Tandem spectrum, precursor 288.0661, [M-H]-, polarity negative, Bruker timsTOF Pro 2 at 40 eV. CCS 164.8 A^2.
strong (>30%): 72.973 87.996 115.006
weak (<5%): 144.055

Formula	C13H12ClN5O
Smiles	Cn1ncc(Cl)c1C(=O)Nc1nc2ccccc2n1C
